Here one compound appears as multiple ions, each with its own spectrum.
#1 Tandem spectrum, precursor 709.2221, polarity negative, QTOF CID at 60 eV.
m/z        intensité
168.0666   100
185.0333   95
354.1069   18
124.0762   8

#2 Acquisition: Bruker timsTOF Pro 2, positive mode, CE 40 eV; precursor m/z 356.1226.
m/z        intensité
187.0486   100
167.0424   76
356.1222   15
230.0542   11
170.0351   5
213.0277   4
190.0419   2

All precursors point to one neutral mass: 355.1147 from 709.2221 as [2M-H]-; 355.1153 from 356.1226 as [M+H]+.
What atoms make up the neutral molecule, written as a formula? C16H16F3N3O3. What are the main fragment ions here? from the [2M-H]- precursor, 354.1069 C16H15F3N3O3-, 185.0333 C8H4F3N2-, 168.0666 C8H10NO3-, 124.0762 C7H10NO-. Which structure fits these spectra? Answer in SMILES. O=C(NC1CCC(C(=O)O)CC1)c1c(C(F)(F)F)nc2ccccn12.
